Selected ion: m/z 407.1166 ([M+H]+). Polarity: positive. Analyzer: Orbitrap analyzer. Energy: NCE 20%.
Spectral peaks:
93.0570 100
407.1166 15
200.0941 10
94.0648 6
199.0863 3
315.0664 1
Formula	C21H18N4O3S
Smiles	O=S(=O)(Nc1ccc(OCc2ccncc2)cc1)c1cnn(-c2ccccc2)c1
